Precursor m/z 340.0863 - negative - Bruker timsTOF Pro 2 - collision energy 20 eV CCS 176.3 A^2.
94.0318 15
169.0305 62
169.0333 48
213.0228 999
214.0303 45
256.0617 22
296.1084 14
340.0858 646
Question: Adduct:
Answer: [M-H]-
Question: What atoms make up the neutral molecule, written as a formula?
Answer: C15H19NO6S
Question: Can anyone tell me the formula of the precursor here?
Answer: C15H18NO6S-
Question: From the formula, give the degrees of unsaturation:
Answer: 7
Question: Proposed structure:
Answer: Cc1ccc(C(=O)N2CCOC(CC(=O)O)C2)cc1S(C)(=O)=O
